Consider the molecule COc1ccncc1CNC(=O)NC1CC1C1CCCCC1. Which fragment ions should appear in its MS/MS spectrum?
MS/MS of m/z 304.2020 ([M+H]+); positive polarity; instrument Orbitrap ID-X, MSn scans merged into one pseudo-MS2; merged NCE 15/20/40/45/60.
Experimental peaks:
mz,intensity,formula
304.2019,999,C17H26N3O2+
165.0658,974,C8H9N2O2+
122.0599,401,C7H8NO+
123.0677,189,C7H9NO+
94.0650,116,C6H8N+
108.0442,97,C6H6NO+
93.0572,91,C6H7N+
53.0385,90,C4H5+
139.0865,67,C7H11N2O+
95.0364,50,C5H5NO+
92.0493,35,C6H6N+
110.0598,32,C6H8NO+
